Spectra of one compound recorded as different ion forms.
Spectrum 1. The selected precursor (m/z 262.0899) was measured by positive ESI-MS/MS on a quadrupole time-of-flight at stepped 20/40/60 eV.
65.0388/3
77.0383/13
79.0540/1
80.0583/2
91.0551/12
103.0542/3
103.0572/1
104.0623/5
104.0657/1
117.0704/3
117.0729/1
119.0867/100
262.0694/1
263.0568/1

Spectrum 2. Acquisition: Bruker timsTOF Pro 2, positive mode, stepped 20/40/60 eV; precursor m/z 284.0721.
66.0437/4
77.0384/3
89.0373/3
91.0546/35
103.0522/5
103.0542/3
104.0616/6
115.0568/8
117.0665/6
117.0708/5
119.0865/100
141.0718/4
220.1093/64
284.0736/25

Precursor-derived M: 261.0826 from 262.0899 as [M+H]+; 261.0829 from 284.0721 as [M+Na]+.
Formula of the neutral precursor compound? C14H15NO2S. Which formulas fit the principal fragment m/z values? from the [M+H]+ precursor, 119.0867 C9H11+, 104.0623 C8H8+, 103.0542 C8H7+, 91.0551 C7H7+, 77.0383 C6H5+. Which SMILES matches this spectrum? Cc1ccc(C)c(CS(=O)(=O)c2ccccn2)c1. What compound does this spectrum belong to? 2-[(2,5-dimethylphenyl)methanesulfonyl]pyridine.
